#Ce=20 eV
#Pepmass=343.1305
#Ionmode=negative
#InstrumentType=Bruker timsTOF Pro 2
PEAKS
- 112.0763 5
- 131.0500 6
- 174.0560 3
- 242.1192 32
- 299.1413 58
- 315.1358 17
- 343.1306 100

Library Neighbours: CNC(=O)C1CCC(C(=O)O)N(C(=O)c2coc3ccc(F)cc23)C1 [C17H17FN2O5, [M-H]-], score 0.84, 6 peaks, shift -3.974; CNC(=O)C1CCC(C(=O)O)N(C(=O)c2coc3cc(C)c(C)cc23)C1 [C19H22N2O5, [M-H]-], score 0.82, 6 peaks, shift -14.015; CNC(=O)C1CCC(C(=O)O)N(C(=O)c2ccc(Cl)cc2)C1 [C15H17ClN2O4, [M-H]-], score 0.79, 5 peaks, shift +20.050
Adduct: [M-H]-
Formula: C18H20N2O5
Rdbe: 10
Smiles: CNC(=O)C1CCC(C(=O)O)N(C(=O)c2coc3c(C)cccc23)C1
